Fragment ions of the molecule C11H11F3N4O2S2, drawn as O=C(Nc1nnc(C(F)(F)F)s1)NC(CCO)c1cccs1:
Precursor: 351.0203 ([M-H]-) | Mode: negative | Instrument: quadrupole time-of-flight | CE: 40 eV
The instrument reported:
72.987; 2.7 | 109.002; 5.2 | 112.968; 9.4 | 126.970; 2.9 | 167.985; 100.0 <C3HF3N3S->
Ion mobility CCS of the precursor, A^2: 173.9
